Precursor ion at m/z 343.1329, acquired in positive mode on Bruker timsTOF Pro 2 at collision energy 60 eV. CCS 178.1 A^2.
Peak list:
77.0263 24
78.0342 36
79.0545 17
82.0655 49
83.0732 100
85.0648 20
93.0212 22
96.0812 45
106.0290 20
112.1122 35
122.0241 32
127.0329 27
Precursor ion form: [M+H]+. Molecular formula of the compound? C15H22N2O5S. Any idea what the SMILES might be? CCCC1(COC)CCCN1S(=O)(=O)c1ccc(C(=O)O)nc1.
